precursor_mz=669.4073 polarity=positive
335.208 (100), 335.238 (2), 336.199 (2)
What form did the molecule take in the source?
[2M+H]+
Which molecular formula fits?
C17H26N4O3
Index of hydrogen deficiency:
7
Instrument:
Bruker timsTOF Pro 2
Collision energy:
20 eV
CCS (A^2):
276.2
